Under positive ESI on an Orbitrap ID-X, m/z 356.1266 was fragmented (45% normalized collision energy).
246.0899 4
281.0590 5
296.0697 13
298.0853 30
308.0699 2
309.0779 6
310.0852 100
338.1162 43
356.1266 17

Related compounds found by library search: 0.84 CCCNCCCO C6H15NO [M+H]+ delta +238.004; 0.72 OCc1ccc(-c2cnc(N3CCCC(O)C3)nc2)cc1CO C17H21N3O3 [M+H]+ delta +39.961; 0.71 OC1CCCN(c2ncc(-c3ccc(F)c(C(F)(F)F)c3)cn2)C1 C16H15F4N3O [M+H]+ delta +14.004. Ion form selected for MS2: [M+H]+. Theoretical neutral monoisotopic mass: 355.1200. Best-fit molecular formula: C18H18ClN5O. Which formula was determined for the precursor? C18H19ClN5O+. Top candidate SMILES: OCCCNc1cc(-c2ccnc(Nc3cccc(Cl)c3)n2)ccn1.
